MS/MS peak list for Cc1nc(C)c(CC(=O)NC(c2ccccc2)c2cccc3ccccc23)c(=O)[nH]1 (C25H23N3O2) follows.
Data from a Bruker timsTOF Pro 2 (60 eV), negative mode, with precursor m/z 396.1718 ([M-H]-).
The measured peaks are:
# High (above 30% of base peak)
135.0566	137.0722	163.0512
# Mid (5-30%)
95.0621
# Low (below 5%)
161.0600
Ion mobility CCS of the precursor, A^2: 200.0
